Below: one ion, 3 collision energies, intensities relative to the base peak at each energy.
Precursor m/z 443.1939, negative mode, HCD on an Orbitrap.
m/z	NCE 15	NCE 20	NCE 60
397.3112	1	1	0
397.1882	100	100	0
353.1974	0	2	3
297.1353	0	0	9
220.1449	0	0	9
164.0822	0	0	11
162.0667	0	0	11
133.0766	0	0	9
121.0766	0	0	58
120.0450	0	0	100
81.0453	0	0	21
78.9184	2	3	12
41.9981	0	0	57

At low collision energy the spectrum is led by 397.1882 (C21H25N4O4-); at high energy, 120.0450 (C7H6NO-) takes over.
adduct	[M+HCOO]-
formula	C21H26N4O4
smiles	c1(C(=O)NCC2CC(=O)N(C(C)(C)C)C2c2cnn(C)c2)cccc(C(=O)O)c1
